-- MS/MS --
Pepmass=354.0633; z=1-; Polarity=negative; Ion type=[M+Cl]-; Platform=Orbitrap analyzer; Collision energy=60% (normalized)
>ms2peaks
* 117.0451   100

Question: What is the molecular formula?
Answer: C16H12F3N3O
Question: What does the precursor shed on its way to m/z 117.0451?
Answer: C9H7ClF3NO
Question: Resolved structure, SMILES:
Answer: O=C(NCc1cccc(C(F)(F)F)c1)c1c[nH]c2ncccc12
Question: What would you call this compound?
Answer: N-{[3-(TRIFLUOROMETHYL)PHENYL]METHYL}-1H-PYRROLO[2,3-B]PYRIDINE-3-CARBOXAMIDE
